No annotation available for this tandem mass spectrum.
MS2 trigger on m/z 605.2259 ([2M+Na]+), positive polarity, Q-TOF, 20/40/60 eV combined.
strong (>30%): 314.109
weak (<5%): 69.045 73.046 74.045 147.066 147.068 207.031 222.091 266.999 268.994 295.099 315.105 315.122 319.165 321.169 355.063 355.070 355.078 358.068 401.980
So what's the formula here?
C12H16F3N3O2
Name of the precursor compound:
N-{[(1S,2R)-2-hydroxycyclohexyl]methyl}-5-(trifluoromethyl)-1H-imidazole-4-carboxamide
Proposed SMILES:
O=C(NCC1CCCCC1O)c1nc[nH]c1C(F)(F)F
